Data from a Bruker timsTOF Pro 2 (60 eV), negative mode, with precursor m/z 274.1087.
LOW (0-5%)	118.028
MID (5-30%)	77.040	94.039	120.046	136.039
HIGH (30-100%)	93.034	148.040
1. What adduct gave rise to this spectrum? [M-H]-
2. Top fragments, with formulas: 148.040 C8H6NO2-; 136.039 C7H6NO2-; 120.046 C7H6NO-; 118.028 C7H4NO-; 93.034 C6H5O-; 77.040 C6H5-
3. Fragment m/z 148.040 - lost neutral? C7H10O2
4. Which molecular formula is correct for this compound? C15H17NO4
5. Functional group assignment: carboxylic acid; amide; benzene ring
6. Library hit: 2-(3-{[(cyclopent-3-en-1-yl)methyl]carbamoyl}phenoxy)acetic acid
7. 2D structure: O=C(O)COc1cccc(C(=O)NCC2CC=CC2)c1
